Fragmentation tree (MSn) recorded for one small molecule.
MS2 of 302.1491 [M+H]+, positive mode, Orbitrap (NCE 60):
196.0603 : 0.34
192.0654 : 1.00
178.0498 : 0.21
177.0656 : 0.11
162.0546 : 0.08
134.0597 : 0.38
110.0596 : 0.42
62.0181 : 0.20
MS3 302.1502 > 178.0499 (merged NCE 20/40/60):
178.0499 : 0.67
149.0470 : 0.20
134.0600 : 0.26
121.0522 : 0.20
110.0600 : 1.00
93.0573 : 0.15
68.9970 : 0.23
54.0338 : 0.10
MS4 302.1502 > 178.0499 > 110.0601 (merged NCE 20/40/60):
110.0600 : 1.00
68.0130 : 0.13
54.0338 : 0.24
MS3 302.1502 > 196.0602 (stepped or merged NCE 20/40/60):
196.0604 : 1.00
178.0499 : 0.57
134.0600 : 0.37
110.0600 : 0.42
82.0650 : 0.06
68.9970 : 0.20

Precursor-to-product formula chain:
C16H20N3O3+ -(C7H12N2)-> C9H8NO3+ -(C3O2)-> C6H8NO+
1. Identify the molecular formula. C16H19N3O3
2. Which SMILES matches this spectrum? COc1cc(=O)n2c(c1C(=O)NCCn1cccc1)CCC2
